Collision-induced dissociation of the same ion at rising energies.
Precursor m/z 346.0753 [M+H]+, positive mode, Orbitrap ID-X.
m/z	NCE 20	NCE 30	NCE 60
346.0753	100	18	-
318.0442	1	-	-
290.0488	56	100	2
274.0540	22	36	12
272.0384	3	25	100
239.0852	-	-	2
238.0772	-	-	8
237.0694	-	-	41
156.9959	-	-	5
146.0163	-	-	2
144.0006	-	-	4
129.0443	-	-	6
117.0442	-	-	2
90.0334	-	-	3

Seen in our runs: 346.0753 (C17H14ClFN3O2+) tops the low-energy scan, 272.0384 (C14H8ClFN3+) tops the high-energy scan.
1. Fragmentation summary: 290.0488 C14H10ClFN3O+, 274.0540 C14H10ClFN3+, 272.0384 C14H8ClFN3+
2. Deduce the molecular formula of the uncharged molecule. C17H13ClFN3O2
3. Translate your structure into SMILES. CCOC(=O)c1nc(Nc2ccc(F)c(Cl)c2)c2ccccc2n1
4. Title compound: ethyl 4-[(3-chloro-4-fluorophenyl)amino]quinazoline-2-carboxylate
